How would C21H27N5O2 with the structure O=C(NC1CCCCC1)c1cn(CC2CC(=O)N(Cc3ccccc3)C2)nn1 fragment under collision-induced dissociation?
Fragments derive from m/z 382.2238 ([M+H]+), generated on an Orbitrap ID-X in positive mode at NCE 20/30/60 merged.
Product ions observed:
55.054 10
91.054 82
115.054 10
144.081 13
172.076 11
229.134 10
255.113 100
354.218 18
